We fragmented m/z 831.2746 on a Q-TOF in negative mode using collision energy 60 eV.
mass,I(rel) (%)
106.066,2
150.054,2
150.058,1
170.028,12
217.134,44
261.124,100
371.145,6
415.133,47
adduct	[2M-H]-
neutral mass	416.1406
formula	C21H24N2O5S
fragments	415.133 C21H23N2O5S-; 261.124 C14H17N2O3-; 217.134 C13H17N2O-; 170.028 C7H8NO2S-
smiles	Cc1cc(NC(=O)C2CCN(S(=O)(=O)Cc3ccccc3)CC2)ccc1C(=O)O
